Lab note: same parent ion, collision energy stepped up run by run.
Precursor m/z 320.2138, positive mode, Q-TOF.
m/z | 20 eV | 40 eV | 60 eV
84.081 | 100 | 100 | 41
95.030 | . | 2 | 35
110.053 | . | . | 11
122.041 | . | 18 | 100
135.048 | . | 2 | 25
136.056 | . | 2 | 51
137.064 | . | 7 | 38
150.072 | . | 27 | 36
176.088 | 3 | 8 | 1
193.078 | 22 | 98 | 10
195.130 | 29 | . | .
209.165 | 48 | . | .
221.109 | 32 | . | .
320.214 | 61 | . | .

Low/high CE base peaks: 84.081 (C5H10N+) / 122.041 (C7H5FN+).
adduct: [M+H]+
fragments: 221.109 C12H14FN2O+, 209.165 C12H21N2O+, 195.130 C11H16FN2+, 193.078 C10H10FN2O+, 150.072 C9H9FN+, 137.064 C8H8FN+, 136.056 C8H7FN+, 135.048 C8H6FN+
formula: C18H26FN3O
smiles: O=C(NCC1CCCC1)N1CCC(Nc2ccc(F)cc2)CC1
name: N-(cyclopentylmethyl)-4-[(4-fluorophenyl)amino]piperidine-1-carboxamide
